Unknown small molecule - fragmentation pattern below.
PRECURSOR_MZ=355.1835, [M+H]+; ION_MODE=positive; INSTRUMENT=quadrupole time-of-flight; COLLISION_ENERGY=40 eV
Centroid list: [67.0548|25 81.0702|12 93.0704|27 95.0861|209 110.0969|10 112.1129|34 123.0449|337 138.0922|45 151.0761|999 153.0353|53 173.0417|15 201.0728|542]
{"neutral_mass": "354.1755", "precursor_ion": "C18H25F2N2O3+", "fragments": "201.0728 C10H11F2O2+, 112.1129 C7H14N+, 95.0861 C7H11+", "formula": "C18H24F2N2O3", "rdbe": "7", "groups": "urea, benzene ring", "smiles": "CCOc1cc(CNC(=O)N2CC3(CCCC3)C2)ccc1OC(F)F"}
